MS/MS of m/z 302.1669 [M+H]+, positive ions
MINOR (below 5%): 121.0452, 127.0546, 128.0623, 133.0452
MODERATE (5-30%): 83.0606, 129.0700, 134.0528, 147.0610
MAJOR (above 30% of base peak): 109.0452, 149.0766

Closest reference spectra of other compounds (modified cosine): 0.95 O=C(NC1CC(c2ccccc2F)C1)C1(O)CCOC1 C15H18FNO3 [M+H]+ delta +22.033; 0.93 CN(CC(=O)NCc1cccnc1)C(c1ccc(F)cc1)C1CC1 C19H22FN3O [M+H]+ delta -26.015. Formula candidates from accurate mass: C14H21F2N3O2 (-1.9 ppm), C17H20FN3O (+1.9 ppm), C15H25FNO2P (-3.6 ppm), C9H19N9O3 (-4.9 ppm), C20H19N3 (+5.7 ppm); 21 CHNOPSFCl formulas within 10 ppm. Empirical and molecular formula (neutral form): C17H20FN3O. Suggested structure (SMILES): Cc1cnn(CCC(=O)NC(c2ccc(F)cc2)C2CC2)c1. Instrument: Bruker timsTOF Pro 2. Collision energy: 40 eV. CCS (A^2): 176.8.
